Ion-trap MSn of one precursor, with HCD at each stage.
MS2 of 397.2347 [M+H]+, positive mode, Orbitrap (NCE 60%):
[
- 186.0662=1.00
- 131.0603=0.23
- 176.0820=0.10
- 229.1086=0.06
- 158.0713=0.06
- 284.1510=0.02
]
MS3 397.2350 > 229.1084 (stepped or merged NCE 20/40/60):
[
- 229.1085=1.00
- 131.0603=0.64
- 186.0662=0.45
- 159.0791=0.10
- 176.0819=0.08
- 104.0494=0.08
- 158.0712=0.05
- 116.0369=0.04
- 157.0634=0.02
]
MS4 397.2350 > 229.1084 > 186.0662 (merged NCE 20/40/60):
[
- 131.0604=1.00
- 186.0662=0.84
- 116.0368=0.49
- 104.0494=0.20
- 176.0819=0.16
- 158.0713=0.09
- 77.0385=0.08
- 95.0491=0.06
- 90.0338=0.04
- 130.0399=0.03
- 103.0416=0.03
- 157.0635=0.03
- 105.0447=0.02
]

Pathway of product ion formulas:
C21H29N6O2+ -(C9H16N2O)-> C12H13N4O+ -(C2H5N)-> C10H8N3O+
Formula	C21H28N6O2
Smiles	CNc1ncnc2cc(C(=O)N3CCN(CC(=O)N4CCCCC4)CC3)ccc12
